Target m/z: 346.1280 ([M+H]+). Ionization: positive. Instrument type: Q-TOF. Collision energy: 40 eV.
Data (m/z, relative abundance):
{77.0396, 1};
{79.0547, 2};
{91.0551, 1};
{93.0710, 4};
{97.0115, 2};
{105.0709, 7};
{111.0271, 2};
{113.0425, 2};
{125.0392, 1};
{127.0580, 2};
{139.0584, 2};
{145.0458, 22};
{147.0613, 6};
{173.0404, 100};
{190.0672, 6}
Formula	C19H20FNO2S
Groups	amide; thioether; benzene ring; aryl fluoride
Smiles	O=C(NC1CCOC2(CCSC2)C1)c1ccc(F)c2ccccc12
